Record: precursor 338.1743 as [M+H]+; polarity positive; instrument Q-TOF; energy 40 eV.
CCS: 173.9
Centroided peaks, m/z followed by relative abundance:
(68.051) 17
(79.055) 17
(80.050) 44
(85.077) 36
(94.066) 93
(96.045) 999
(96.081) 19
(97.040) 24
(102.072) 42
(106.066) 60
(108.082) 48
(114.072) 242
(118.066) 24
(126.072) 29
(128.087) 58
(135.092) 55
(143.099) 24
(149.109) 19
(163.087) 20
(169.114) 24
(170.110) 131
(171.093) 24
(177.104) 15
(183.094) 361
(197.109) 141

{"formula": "C14H20FN7O2", "smiles": "Cc1cc(CN2CC(F)CC2CN(C)C(=O)Cn2cnnn2)on1"}
